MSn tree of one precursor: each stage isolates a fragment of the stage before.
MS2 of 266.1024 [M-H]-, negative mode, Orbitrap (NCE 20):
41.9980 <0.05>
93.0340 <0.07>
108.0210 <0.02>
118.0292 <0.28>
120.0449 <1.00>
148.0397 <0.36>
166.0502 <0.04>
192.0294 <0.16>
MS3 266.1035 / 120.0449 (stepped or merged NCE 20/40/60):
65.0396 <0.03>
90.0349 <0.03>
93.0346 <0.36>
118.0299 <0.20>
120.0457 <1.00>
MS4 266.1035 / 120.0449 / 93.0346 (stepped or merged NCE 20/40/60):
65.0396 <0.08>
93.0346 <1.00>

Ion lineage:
C13H16NO5-, minus C6H10O4 gives C7H6NO-, minus CHN gives C6H5O-
Question: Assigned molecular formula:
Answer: C13H17NO5
Question: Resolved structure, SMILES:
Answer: CC(C)(C)OC(=O)NC(C(=O)O)c1ccc(O)cc1
